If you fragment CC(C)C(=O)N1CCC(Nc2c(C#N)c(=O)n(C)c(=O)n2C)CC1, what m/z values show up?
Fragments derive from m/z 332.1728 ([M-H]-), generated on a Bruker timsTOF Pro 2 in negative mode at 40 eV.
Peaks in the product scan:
Product m/z	Relative intensity	label
64.007	0.03
65.015	0.02
79.030	0.05
91.030	0.02	C5H3N2-
179.057	0.08	C7H7N4O2-
205.073	0.03	C9H9N4O2-
218.130	1.00
332.174	0.58	C16H22N5O3-
Collision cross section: 184.9
